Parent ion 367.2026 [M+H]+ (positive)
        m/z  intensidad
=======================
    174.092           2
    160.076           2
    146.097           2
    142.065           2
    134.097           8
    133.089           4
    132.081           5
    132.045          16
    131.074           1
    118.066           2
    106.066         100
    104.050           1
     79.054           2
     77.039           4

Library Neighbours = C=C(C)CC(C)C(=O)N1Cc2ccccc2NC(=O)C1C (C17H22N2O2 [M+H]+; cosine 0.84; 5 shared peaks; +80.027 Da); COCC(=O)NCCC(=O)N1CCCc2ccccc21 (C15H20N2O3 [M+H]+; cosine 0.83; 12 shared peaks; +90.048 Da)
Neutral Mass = 366.1943
Formula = C22H26N2O3
Smiles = COC(C)CC(=O)Nc1ccc(CC(=O)N2CCCc3ccccc32)cc1
Instrument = Bruker timsTOF Pro 2
Collision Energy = 60 eV
Ccs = 199.7
